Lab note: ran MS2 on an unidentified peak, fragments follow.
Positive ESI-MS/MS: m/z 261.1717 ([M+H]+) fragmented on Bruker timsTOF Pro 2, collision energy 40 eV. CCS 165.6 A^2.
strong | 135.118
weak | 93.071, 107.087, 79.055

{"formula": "C14H20N4O", "smiles": "O=C(NCc1nnc[nH]1)C12CC3CC(CC(C3)C1)C2"}
